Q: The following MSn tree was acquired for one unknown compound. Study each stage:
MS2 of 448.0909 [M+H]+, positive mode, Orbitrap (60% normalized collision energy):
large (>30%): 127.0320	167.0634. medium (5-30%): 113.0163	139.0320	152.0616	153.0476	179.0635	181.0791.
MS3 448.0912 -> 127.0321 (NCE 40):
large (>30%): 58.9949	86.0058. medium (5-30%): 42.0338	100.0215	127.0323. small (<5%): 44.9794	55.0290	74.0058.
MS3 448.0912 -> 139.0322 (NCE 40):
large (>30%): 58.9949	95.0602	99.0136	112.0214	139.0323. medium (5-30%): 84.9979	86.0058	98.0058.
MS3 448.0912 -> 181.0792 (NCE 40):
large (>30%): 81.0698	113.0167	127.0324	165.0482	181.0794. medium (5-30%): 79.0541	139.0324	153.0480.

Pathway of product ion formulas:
C21H23ClN3O2S2+ -(C16H16ClNO2S)-> C5H7N2S+
C21H23ClN3O2S2+ -(C15H16ClNO2S)-> C6H7N2S+
C21H23ClN3O2S2+ -(C12H10ClNO2S)-> C9H13N2S+
FORMULA	C21H22ClN3O2S2
SMILES	O=S(=O)(NCC1CCCN(c2nccs2)C1)c1cccc(-c2ccc(Cl)cc2)c1
